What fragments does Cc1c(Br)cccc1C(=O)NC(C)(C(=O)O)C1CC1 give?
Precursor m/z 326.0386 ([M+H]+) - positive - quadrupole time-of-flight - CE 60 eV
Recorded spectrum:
MAJOR: 90.047 [C7H6+]	168.966 [C7H6Br+]
MODERATE: 89.039 [C7H5+]	91.055 [C7H7+]	196.960 [C8H6BrO+]
MINOR: 92.063 [C7H8+]
CCS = 164.1
